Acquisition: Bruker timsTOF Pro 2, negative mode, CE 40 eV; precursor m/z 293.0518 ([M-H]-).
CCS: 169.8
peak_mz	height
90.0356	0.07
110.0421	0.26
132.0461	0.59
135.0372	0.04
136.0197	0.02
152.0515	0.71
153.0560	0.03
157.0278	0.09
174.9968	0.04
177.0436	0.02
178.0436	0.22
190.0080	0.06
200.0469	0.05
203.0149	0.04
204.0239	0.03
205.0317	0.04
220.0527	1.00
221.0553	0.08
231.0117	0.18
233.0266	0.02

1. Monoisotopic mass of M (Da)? 294.0587
2. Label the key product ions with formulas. 152.0515 C8H7FNO-; 135.0372 C7H4FN2-; 110.0421 C6H5FN-
3. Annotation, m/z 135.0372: C7H4FN2-
4. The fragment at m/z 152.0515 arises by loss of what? C4H3N3OS
5. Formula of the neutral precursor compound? C12H11FN4O2S
6. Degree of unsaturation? 9
7. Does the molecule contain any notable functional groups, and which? amide, benzene ring, aryl fluoride
8. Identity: 5-acetamido-2-fluoro-N-(5-methyl-1,3,4-thiadiazol-2-yl)benzamide
9. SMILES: CC(=O)Nc1ccc(F)c(C(=O)Nc2nnc(C)s2)c1
